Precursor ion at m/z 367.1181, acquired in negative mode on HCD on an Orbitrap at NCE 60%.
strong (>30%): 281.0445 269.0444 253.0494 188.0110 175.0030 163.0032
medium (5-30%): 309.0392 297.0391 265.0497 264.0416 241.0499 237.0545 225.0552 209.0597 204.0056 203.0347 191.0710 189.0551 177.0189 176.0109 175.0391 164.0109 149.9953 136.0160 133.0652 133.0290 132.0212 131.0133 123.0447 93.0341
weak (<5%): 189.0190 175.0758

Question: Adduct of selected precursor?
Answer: [M-H]-
Question: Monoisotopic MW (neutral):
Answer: 368.1260
Question: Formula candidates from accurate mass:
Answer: C20H15F3N4 (+1.3 ppm), C21H20O6 (-1.7 ppm), C14H17F5N4O2 (-4.9 ppm); 56 CHNOPSFCl formulas within 5 ppm
Question: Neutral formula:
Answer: C21H20O6
Question: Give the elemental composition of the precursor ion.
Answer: C21H19O6-
Question: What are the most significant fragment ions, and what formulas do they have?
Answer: 281.0445 C16H9O5-, 253.0494 C15H9O4-, 188.0110 C10H4O4-, 175.0030 C9H3O4-, 163.0032 C8H3O4-
Question: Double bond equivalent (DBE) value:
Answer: 12
Question: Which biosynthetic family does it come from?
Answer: Shikimates and Phenylpropanoids > Flavonoids
Question: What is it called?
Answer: Icaritin
Question: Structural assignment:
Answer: COc1ccc(-c2oc3c(CC=C(C)C)c(O)cc(O)c3c(=O)c2O)cc1
